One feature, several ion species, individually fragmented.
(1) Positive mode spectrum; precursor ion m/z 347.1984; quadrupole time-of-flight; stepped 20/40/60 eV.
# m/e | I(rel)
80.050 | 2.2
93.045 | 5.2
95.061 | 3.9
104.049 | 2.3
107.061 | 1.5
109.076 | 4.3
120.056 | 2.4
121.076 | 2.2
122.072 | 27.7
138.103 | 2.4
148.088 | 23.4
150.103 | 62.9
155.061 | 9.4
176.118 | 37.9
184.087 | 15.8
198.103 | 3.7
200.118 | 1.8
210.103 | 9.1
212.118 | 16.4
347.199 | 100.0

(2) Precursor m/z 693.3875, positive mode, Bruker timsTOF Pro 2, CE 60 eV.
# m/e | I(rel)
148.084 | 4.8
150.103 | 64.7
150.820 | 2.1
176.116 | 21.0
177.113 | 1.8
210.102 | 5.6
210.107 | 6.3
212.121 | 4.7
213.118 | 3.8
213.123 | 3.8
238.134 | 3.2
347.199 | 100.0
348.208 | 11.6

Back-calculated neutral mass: 346.1911 from 347.1984 as [M+H]+; 346.1901 from 693.3875 as [2M+H]+.
formula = C20H22N6
fragments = from the [M+H]+ precursor, 212.118 C13H14N3+, 176.118 C10H14N3+, 150.103 C8H12N3+, 148.088 C8H10N3+, 122.072 C6H8N3+
smiles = c1cc(C)nnc1N1CCCN(c2ccnc(-c3ccccc3)n2)CC1
